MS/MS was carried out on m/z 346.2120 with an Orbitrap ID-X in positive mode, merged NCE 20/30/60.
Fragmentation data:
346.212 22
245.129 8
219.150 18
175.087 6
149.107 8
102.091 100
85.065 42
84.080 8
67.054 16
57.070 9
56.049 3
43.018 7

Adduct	[M+H]+
Formula	C19H27N3O3
Groups	amide; urea; benzene ring
Smiles	CC(C)C(=O)N1CCCc2ccc(NC(=O)NCC3CCCO3)cc21
